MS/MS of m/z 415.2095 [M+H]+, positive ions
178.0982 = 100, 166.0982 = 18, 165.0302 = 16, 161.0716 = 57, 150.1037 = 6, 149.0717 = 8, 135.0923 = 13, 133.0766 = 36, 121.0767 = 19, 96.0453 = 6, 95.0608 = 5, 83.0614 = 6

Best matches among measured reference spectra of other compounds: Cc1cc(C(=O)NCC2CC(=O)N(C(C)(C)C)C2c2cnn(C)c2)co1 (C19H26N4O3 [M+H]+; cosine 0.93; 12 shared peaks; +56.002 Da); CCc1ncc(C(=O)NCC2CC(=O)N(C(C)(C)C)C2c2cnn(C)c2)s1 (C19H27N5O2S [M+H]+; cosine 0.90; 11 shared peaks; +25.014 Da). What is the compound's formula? C20H26N6O4. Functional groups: amide; lactam; nitro; pyridine; pyrazole. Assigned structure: Cc1ncc([N+](=O)[O-])cc1C(=O)NCC1CC(=O)N(C(C)(C)C)C1c1cnn(C)c1. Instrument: Bruker timsTOF Pro 2. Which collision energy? 40 eV. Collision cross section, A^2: 203.0.
